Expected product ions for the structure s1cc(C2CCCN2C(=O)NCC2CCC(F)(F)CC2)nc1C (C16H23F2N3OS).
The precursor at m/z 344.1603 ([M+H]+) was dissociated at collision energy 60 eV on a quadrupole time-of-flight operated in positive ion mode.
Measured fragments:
67.0543 (10%) (C5H7+), 77.0386 (57%) (C6H5+), 85.0105 (6%), 91.0542 (5%) (C7H7+), 93.0701 (7%) (C7H9+), 94.0651 (42%) (C6H8N+), 97.0110 (5%) (C5H5S+), 98.0184 (5%), 100.0213 (12%) (C4H6NS+), 111.0263 (68%) (C6H7S+), 112.0219 (12%) (C5H6NS+), 113.0265 (8%), 118.0651 (26%), 137.0289 (9%) (C7H7NS+), 138.0369 (5%) (C7H8NS+), 139.0447 (8%) (C7H9NS+), 140.0522 (7%) (C7H10NS+), 150.0374 (6%) (C8H8NS+), 152.0530 (100%) (C8H10NS+), 154.0491 (5%)
CCS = 181.9
